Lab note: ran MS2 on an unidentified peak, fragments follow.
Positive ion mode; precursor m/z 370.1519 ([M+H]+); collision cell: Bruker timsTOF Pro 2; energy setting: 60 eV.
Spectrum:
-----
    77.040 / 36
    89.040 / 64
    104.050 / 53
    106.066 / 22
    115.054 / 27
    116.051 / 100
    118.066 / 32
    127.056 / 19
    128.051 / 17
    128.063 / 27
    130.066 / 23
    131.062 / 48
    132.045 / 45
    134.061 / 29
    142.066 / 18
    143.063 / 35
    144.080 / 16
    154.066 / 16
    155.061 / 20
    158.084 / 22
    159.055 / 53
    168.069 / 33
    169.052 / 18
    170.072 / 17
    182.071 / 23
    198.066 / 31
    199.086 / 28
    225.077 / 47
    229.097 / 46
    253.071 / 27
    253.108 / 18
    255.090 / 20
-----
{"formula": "C18H19N5O4", "groups": "carboxylic acid, amide, pyridine, pyrazole", "smiles": "CC(C)c1noc2nc(C3CC3)cc(C(=O)Nc3cnn(CC(=O)O)c3)c12"}
